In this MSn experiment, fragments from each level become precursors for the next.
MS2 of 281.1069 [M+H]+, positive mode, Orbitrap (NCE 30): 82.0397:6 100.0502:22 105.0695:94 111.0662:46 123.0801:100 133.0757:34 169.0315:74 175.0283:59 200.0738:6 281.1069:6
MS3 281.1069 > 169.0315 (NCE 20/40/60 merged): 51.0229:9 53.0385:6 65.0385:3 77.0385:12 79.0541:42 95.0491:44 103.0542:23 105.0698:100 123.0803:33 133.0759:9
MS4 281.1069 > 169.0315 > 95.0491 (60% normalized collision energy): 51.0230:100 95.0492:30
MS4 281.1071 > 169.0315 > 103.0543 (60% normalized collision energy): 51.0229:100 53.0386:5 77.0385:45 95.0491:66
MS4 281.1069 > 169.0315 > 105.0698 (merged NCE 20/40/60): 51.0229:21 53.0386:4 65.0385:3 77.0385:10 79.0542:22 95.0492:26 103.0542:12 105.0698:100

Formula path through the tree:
C12H17N4O2S+ -(C4H8N4)-> C8H9O2S+ -(H2O2S)-> C8H7+
C12H17N4O2S+ -(C4H8N4)-> C8H9O2S+ -(O2S)-> C8H9+
FORMULA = C12H16N4O2S
SMILES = Cc1ccc(S(=O)(=O)N(C)Cc2ncn[nH]2)c(C)c1
